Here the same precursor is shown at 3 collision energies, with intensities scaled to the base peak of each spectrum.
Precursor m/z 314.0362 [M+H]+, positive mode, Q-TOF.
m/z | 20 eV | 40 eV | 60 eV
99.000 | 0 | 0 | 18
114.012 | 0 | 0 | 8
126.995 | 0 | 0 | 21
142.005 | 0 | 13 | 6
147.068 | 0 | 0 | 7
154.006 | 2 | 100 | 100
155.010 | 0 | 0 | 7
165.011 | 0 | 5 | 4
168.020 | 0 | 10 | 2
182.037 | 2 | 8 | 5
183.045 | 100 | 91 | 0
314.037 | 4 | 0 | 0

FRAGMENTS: 154.006 C7H5ClNO+; 142.005 C6H5ClNO+; 126.995 C6H4ClO+; 99.000 C5H4Cl+
FORMULA: C12H12ClN3O3S
SMILES: CC1CN(S(=O)(=O)c2c[nH]cn2)c2cccc(Cl)c2O1
